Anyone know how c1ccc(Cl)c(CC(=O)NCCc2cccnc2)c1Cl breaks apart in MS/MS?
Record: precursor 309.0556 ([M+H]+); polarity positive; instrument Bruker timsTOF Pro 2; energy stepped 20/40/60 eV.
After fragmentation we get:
mz & relative abundance & ion \\
77.039 & 58 & C6H5+ \\
78.034 & 89 & C5H4N+ \\
79.055 & 29 &  \\
93.058 & 38 & C6H7N+ \\
106.066 & 1000 & C7H8N+ \\
158.977 & 21 & C7H5Cl2+ \\
309.056 & 332 & C15H15Cl2N2O+ \\
